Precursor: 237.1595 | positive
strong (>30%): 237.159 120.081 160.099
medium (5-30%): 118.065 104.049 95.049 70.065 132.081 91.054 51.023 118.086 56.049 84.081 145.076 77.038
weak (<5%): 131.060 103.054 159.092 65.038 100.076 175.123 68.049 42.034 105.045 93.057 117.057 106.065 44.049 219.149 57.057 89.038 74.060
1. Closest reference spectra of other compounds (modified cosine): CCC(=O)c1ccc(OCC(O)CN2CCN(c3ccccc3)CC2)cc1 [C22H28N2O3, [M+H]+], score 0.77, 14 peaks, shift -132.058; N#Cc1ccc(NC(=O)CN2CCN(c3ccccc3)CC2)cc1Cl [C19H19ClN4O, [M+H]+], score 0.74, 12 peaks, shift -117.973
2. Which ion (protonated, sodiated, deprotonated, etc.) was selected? [M+H]+
3. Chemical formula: C13H20N2O2
4. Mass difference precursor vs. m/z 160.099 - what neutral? C3H9O2
5. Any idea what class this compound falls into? Piperazines
6. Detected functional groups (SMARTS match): alcohol; tertiary amine; aniline nitrogen; benzene ring; piperazine
7. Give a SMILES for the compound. OCC(O)CN1CCN(c2ccccc2)CC1
8. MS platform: Orbitrap ID-X, MSn scans merged into one pseudo-MS2
9. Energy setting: merged NCE 20/40/45/60
